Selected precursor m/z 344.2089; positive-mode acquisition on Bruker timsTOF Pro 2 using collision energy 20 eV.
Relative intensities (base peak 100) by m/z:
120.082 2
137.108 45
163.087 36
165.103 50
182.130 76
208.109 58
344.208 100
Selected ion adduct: [M+H]+. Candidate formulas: C15H26FN5O3 (-1.0 ppm), C18H25N5O2 (+2.3 ppm), C13H25F4N5O (+6.1 ppm), C11H30N5O5P (+9.2 ppm); 28 CHNOPSFCl formulas within 10 ppm. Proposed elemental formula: C18H25N5O2. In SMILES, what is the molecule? CCc1n[nH]c(=O)c(CNC(=O)NCc2cc(C)nc(C)c2)c1CC.
